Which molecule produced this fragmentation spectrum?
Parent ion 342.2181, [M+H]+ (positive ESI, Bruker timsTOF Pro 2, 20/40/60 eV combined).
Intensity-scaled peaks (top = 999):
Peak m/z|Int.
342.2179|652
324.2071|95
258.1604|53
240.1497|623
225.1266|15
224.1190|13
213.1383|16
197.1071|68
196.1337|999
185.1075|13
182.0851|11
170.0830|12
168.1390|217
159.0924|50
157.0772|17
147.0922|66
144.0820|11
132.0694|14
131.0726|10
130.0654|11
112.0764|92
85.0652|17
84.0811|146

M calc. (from [M+H]+): 342.2181 - 1.0073 = 341.2108 Da
Even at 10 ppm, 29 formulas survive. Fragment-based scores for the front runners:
C20H27N3O2 +1.5 ppm, 100%
C10H25F2N9O2 +2.6 ppm, 93%
C18H32NO3P -3.4 ppm, 95%
C13H24FN9O +6.0 ppm, 97%
Preferred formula C20H27N3O2 -- +1.5 ppm, RDBE 9, strongest fragment support.
Working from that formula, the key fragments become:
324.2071 C20H26N3O+, loss of water (H2O)
240.1497 C15H18N3+, loss of C5H10O2
197.1071 C13H13N2+, loss of C7H15NO2
196.1337 C11H18NO2+, loss of C9H10N2
168.1390 C10H18NO+, loss of C10H10N2O
112.0764 C6H10NO+, loss of C14H18N2O
84.0811 C5H10N+, loss of C15H18N2O2; tetrahydropyridinium (piperidine type)
Substructure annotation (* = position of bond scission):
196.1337 *C(=O)C1CCCN(C(=O)C(C)(C)C)C1
168.1390 *C1CCCN(C(=O)C(C)(C)C)C1
84.0811 *C1CCCN(*)C1
Structure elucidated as n1(C)ccc2ccc(NC(=O)C3CCCN(C(=O)C(C)(C)C)C3)cc21; its formula is C20H27N3O2.
